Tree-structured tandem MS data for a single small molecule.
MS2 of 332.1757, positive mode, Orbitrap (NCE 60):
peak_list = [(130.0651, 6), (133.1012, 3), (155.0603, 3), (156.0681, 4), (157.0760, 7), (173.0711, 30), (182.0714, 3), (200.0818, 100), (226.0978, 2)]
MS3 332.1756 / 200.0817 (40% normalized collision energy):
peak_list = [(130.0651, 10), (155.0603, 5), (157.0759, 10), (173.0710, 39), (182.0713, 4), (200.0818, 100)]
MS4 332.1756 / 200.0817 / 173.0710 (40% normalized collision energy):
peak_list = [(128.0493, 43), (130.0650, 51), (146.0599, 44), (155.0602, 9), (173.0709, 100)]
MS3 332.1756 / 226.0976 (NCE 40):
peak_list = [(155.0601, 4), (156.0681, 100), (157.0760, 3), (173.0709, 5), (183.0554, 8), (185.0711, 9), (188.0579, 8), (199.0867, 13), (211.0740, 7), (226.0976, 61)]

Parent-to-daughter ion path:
C21H22N3O+, minus C10H12 gives C11H10N3O+, minus CHN gives C10H9N2O+
C21H22N3O+, minus C8H10 gives C13H12N3O+
1. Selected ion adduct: [M+H]+
2. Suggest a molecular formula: C21H21N3O
3. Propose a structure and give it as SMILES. Cc1ccc(C(C)NC(=O)c2ccc(-c3cccnc3)nc2)c(C)c1
